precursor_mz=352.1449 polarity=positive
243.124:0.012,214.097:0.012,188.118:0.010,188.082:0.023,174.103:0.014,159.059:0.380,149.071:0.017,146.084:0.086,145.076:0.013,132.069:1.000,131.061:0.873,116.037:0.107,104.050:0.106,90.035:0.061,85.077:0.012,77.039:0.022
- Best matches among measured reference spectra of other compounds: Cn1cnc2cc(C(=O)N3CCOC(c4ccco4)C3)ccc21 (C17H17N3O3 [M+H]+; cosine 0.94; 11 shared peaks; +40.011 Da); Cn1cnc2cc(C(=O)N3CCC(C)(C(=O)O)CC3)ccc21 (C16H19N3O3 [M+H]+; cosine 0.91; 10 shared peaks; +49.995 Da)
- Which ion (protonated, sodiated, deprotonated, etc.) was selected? [M+H]+
- Formula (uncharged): C15H21N5O3S
- Structure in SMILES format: CN(C)S(=O)(=O)N1CCN(C(=O)c2ccc3c(c2)ncn3C)CC1
- Which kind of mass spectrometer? Bruker timsTOF Pro 2
- Which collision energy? 60 eV
- Collision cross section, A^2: 186.0
